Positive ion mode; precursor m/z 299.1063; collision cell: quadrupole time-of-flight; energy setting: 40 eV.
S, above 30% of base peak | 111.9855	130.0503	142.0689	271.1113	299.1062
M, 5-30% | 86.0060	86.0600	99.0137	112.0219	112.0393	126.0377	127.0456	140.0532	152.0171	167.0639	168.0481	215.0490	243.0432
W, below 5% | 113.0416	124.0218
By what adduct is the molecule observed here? [M+H]+. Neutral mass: 298.0987. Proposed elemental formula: C13H18N2O4S. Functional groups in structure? carboxylic acid; amide; morpholine; thiazole. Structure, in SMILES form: O=C(c1scnc1C(C)(C)C)N1CCOC(C(=O)O)C1.
